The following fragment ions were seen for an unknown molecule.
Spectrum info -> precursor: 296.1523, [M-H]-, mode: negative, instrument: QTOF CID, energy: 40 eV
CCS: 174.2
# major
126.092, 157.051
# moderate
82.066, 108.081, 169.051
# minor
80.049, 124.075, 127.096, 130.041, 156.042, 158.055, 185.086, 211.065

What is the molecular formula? C16H19N5O
What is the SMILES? N#Cc1c(NCCC(=O)NC2CCCC2)nc2ccccn12
